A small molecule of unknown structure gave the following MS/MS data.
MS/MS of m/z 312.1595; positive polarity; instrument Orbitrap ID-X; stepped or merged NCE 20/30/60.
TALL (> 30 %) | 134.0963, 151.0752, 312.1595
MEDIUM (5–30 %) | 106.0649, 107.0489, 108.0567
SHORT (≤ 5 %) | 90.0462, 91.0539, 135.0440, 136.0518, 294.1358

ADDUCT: [M+H]+
NEUTRAL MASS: 311.1521
FORMULA: C19H21NO3
SMILES: c1(OC)ccc(CC(=O)Nc2ccc3c(c2)CCC3)cc1OC
